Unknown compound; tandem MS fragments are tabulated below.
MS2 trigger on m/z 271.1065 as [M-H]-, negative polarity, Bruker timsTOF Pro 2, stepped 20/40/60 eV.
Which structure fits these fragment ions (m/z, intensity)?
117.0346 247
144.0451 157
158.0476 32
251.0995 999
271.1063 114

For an [M-H]- ion, the uncharged species has mass 271.1065 + 1.0073 = 272.1138 Da.
Mass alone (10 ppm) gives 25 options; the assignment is C13H15F3N2O, error +0.5 ppm, RDBE 6.
Working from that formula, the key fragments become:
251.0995 C13H13F2N2O-, loss of hydrogen fluoride (FH)
158.0476 C9H6N2O-, loss of C4H8F3
144.0451 C9H6NO-, loss of C4H8F3N
117.0346 C8H5O-, loss of C5H9F3N2
Verdict: N-(2,2-difluoro-1-phenylethyl)-3-(fluoromethyl)azetidine-1-carboxamide, formula C13H15F3N2O, SMILES O=C(NC(c1ccccc1)C(F)F)N1CC(CF)C1.
